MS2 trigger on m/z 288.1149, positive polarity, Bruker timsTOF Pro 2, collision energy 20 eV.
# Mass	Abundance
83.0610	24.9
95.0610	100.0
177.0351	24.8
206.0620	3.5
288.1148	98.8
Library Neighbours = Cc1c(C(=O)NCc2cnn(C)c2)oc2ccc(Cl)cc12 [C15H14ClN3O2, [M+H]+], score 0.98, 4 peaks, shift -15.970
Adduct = [M+H]+
Formula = C15H14FN3O2
Fragments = 206.0620 C11H9FNO2+; 177.0351 C10H6FO2+; 83.0610 C4H7N2+
Name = 7-fluoro-3-methyl-N-[(1-methyl-1H-pyrazol-4-yl)methyl]-1-benzofuran-2-carboxamide
Smiles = Cc1c(C(=O)NCc2cnn(C)c2)oc2c(F)cccc12
